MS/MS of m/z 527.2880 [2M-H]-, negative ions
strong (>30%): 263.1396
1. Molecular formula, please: C14H20N2O3
2. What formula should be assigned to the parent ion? C28H39N4O6-
3. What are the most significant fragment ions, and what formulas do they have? 263.1396 C14H19N2O3-
4. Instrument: Bruker timsTOF Pro 2
5. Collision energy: 20 eV
6. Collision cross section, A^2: 238.7
